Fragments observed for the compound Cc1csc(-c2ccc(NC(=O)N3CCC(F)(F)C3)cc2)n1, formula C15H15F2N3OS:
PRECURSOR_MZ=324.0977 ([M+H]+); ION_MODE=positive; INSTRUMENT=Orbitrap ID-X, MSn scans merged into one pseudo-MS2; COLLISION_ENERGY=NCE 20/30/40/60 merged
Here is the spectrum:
44.9793=0.67;
63.0229=0.03;
73.0105=0.49;
90.0338=0.09 (C6H4N+);
145.0395=0.27 (C8H5N2O+);
217.0430=1.00 (C11H9N2OS+);
324.0973=0.22 (C15H16F2N3OS+)
